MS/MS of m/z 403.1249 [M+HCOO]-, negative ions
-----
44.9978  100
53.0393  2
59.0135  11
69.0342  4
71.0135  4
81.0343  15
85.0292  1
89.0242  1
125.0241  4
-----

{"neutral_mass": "358.1264", "formula": "C16H22O9", "fragments": "125.0241 C6H5O3-; 81.0343 C5H5O-; 71.0135 C3H3O2-; 69.0342 C4H5O-; 59.0135 C2H3O2-; 44.9978 CHO2-", "np_class": "Terpenoids / Monoterpenoids / Secoiridoid monoterpenoids", "smiles": "C=CC1C(OC2OC(CO)C(O)C(O)C2O)OC=C2C(=O)OCCC21", "name": "Sweroside", "instrument": "Orbitrap ID-X", "collision_energy": "60% (normalized)"}
